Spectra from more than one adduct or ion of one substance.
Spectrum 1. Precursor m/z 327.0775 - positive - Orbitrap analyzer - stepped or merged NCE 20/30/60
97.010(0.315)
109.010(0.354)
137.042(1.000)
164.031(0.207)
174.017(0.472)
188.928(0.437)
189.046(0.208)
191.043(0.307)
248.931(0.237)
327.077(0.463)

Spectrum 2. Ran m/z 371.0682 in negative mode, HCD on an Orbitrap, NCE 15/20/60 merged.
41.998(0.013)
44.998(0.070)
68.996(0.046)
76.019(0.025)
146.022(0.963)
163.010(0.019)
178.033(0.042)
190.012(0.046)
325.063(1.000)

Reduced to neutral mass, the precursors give 326.0702 from 327.0775 as [M+H]+, 326.0700 from 371.0682 as [M+HCOO]-.
Formula	C15H13F3N2OS
Fragments	from the [M+H]+ precursor, 191.043 C7H6F3N2O+, 174.017 C7H3F3NO+, 137.042 C8H9S+, 109.010 C6H5S+, 97.010 C5H5S+
Smiles	O=C(NCC1(c2ccsc2)CC1)c1ccc(C(F)(F)F)nc1
